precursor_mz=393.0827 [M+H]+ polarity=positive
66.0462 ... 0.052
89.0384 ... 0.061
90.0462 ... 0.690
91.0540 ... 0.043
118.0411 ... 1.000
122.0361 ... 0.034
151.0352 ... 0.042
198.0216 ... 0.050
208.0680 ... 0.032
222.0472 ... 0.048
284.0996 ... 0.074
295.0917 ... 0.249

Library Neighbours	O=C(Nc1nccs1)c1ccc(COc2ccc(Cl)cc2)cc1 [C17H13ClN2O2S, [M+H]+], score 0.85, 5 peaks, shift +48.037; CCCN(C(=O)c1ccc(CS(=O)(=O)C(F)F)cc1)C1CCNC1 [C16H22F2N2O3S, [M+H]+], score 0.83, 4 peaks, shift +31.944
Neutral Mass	392.0755
Formula	C17H14F2N4O3S
Groups	amide; sulfonamide; benzene ring; pyrazole; aryl fluoride
Smiles	NS(=O)(=O)Cc1ccc(C(=O)Nc2cc(-c3cc(F)cc(F)c3)[nH]n2)cc1
Instrument	Orbitrap ID-X
Collision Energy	NCE 60%
